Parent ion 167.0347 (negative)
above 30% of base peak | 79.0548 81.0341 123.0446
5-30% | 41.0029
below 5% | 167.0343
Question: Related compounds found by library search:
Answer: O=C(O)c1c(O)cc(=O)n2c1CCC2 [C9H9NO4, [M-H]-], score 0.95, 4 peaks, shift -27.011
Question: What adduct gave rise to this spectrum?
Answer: [M-H]-
Question: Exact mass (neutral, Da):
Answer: 168.0423
Question: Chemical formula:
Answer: C8H8O4
Question: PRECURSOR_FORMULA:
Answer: C8H7O4-
Question: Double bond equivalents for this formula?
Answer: 5
Question: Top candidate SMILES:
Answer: Cc1cc(=O)oc(C)c1C(=O)O
Question: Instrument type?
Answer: Orbitrap ID-X
Question: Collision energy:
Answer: NCE 20%
